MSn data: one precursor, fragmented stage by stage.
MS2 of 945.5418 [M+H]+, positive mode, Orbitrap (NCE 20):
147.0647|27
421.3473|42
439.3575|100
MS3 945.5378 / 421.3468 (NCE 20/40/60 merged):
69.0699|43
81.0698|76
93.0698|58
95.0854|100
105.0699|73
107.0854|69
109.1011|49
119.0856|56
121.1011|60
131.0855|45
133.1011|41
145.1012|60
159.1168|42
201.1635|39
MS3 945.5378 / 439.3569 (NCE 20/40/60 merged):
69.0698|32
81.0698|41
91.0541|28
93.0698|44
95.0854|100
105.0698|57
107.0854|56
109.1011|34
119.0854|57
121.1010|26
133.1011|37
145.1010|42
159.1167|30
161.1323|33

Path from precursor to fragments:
C48H81O18+, minus C18H36O17 gives C30H45O+
C48H81O18+, minus C18H34O16 gives C30H47O2+
Question: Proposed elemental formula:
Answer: C48H80O18
Question: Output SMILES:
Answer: CC1OC(OC2C(COC3OC(CO)C(O)C(O)C3O)OC(OC3CCC4(C)C(CCC5(C)C4CC=C4C6CC(C)(C)CCC6(CO)C(O)CC45C)C3(C)CO)C(O)C2O)C(O)C(O)C1O
Question: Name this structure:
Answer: Nepasaikosaponin k
